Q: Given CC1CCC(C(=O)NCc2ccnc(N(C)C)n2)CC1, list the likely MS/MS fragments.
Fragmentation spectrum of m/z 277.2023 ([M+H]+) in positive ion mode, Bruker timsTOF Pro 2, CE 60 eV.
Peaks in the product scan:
152.106:47[C9H14NO+] 151.098:36[C7H11N4+] 137.083:100[C6H9N4+] 136.087:14[C7H10N3+] 135.079:7[C9H11O+] 124.087:25[C6H10N3+] 123.079:7[C8H11O+] 122.072:10[C6H8N3+] 120.056:13[C6H6N3+] 110.071:7[C5H8N3+] 109.064:11[C7H9O+] 108.056:15[C5H6N3+] 95.061:7[C5H7N2+] 93.045:9[C5H5N2+] 82.052:36 81.045:63[C4H5N2+]
